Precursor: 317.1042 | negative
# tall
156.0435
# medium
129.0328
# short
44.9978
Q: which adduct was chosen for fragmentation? [M-H]-. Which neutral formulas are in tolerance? C18H14N4O2 (-0.6 ppm), C18H22OS2 (+0.8 ppm), C15H23FO2S2 (-2.7 ppm), C11H20F2O8 (-3.6 ppm), C12H25Cl2FN2S (+4.8 ppm); 33 CHNOPSFCl formulas within 5 ppm. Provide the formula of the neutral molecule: C18H14N4O2. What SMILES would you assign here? c1ccc2c(c1)OCCC2c1nc(-c2ccc3nc[nH]c3c2)no1. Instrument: Orbitrap ID-X. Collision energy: NCE 60%.
